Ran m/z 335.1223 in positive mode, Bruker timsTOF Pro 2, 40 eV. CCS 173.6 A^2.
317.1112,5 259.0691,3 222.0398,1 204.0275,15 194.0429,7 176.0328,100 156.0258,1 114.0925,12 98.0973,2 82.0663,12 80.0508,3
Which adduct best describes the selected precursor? [M+H]+. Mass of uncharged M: 334.1140. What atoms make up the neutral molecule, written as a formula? C14H17F3N2O4. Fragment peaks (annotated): 317.1112 C14H16F3N2O3+, 259.0691 C11H10F3N2O2+, 204.0275 C8H5F3NO2+, 176.0328 C7H5F3NO+, 114.0925 C6H12NO+, 82.0663 C5H8N+. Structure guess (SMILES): COC1CC(CO)N(C(=O)c2ccc(OCC(F)(F)F)cn2)C1.
